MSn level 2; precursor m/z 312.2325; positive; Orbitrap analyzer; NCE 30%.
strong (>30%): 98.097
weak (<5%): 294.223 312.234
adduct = [M+H]+
neutral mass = 311.2249
formula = C21H29NO
class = Organic nitrogen compounds > Organonitrogen compounds > Amines
name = biperiden
smiles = OC(CCN1CCCCC1)(c1ccccc1)C1CC2C=CC1C2
